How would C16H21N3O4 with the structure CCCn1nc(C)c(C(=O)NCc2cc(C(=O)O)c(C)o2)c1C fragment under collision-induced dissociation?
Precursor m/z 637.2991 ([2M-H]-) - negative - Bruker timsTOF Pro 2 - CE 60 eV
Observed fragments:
intense (> 30 %): 274.1566 / 110.0611
moderate (5–30 %): 230.1688 / 218.1302 / 136.0401 / 93.0331
faint (≤ 5 %): 256.1463 / 244.1101 / 213.0880 / 187.1111 / 180.1161 / 175.0505 / 109.0557 / 81.0245
Collision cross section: 255.4
